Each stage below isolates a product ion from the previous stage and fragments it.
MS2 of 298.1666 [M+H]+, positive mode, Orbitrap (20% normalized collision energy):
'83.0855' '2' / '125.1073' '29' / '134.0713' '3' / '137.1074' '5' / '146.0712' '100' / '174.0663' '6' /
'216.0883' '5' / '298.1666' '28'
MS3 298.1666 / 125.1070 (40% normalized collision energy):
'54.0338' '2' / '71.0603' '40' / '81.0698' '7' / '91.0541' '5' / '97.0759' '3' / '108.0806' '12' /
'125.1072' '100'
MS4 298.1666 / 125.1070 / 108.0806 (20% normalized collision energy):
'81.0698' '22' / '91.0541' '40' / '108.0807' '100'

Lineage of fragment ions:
C16H20N5O+, minus C9H7N3O gives C7H13N2+, minus H3N gives C7H10N+
What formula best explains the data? C16H19N5O
Give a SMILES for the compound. C1CCCCC1c1noc(Cn2ncc3cc(C)cnc32)n1
